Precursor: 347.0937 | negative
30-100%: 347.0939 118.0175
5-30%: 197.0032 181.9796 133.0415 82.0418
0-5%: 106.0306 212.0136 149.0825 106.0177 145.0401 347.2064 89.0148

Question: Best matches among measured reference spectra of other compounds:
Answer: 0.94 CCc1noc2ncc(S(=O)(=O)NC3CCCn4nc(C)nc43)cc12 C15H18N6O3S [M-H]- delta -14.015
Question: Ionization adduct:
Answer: [M-H]-
Question: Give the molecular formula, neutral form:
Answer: C14H16N6O3S
Question: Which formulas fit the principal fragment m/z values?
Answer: 197.0032 C7H5N2O3S-; 133.0415 C7H5N2O-; 82.0418 C3H4N3-
Question: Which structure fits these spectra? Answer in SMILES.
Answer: o1nc(C)c2cc(S(=O)(=O)NC3CCCn4nc(C)nc43)cnc12
Question: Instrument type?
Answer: Bruker timsTOF Pro 2
Question: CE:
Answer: stepped 20/40/60 eV
Question: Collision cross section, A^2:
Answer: 176.5
